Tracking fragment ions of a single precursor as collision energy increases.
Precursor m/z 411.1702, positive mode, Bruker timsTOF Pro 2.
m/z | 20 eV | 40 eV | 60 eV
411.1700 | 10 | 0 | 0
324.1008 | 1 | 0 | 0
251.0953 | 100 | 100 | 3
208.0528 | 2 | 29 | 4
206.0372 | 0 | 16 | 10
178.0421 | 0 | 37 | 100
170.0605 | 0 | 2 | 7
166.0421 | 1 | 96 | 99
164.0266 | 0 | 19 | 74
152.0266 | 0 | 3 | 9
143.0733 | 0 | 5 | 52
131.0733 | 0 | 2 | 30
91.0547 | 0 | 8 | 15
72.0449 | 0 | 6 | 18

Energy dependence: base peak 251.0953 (C13H16ClN2O+) at low CE -> 178.0421 (C10H9ClN+) at high CE.
Q: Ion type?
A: [M+H]+
Q: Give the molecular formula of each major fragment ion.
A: 251.0953 C13H16ClN2O+, 208.0528 C11H11ClNO+, 206.0372 C11H9ClNO+, 178.0421 C10H9ClN+, 166.0421 C9H9ClN+, 164.0266 C9H7ClN+, 143.0733 C10H9N+, 131.0733 C9H9N+
Q: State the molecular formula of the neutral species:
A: C21H23ClN6O
Q: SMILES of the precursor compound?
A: CN(C)C(=O)CC1CN(Cc2nnnn2Cc2ccccc2)c2ccc(Cl)cc21
